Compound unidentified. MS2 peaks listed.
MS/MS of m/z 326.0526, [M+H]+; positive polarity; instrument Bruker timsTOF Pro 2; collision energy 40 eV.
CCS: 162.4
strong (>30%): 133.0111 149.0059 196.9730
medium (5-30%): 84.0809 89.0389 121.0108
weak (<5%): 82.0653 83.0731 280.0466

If [M+H]+ is correct, the neutral compound is 326.0526 - 1.0073 = 325.0453 Da.
Mass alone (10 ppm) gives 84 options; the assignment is C14H15NO4S2, error +3.3 ppm, RDBE 8.
Top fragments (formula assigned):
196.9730 C8H5O2S2+, loss of C6H11NO2
133.0111 C8H5S+, loss of C6H11NO4S
84.0809 C5H10N+, loss of C9H6O4S2
It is rac-(2R,5R)-1-(1-benzothiophene-3-sulfonyl)-5-methylpyrrolidine-2-carboxylic acid, C14H15NO4S2; SMILES string c1sc2ccccc2c1S(=O)(=O)N1C(C)CCC1C(=O)O.
